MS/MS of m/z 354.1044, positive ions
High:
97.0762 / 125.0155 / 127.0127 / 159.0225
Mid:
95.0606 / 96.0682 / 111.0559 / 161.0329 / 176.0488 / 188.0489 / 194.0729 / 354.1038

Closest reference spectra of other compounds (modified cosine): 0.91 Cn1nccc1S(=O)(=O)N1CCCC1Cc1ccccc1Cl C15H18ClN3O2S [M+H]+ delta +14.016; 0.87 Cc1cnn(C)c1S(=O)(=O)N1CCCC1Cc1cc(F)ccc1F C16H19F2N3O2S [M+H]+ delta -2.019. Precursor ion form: [M+H]+. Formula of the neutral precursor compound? C16H20ClN3O2S. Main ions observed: 188.0489 C6H10N3O2S+; 159.0225 C5H7N2O2S+; 125.0155 C7H6Cl+; 97.0762 C5H9N2+; 96.0682 C5H8N2+. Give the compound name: 5-({2-[(2-chlorophenyl)methyl]pyrrolidin-1-yl}sulfonyl)-1,4-dimethyl-1H-pyrazole. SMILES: Cc1cnn(C)c1S(=O)(=O)N1CCCC1Cc1ccccc1Cl. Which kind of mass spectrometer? Bruker timsTOF Pro 2. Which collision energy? 40 eV. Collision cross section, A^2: 169.3.
